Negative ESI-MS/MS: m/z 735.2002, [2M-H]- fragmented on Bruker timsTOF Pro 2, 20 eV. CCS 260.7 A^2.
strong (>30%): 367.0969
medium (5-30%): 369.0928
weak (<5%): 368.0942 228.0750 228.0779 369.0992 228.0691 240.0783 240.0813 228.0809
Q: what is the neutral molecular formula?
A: C19H17ClN4O2
Q: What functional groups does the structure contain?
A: amide; lactam; benzene ring; imidazole; aryl chloride
Q: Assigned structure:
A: c1ccc2[nH]c(CNC(=O)C3CC(=O)N(c4ccc(Cl)cc4)C3)nc2c1
